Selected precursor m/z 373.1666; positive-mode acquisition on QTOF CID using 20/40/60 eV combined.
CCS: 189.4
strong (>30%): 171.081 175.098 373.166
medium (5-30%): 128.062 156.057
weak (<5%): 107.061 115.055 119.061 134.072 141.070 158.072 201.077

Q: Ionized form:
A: [M+H]+
Q: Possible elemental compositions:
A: C19H21FN4O3 (-1.2 ppm), C22H20N4O2 (+1.9 ppm), C11H22F2N6O6 (+6.5 ppm), C15H33O4PS2 (+9.5 ppm); 84 CHNOPSFCl formulas within 10 ppm
Q: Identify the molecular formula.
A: C22H20N4O2
Q: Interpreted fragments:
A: 175.098 C9H11N4+, 171.081 C12H11O+, 128.062 C10H8+
Q: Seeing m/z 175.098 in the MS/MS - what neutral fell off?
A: C13H10O2
Q: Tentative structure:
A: COc1ccc2cccc(CC(=O)Nc3cccc(-c4n[nH]c(C)n4)c3)c2c1
